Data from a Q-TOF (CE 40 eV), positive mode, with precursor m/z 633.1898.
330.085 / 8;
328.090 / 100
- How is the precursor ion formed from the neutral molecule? [2M+Na]+
- Elemental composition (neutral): C15H16FN3OS
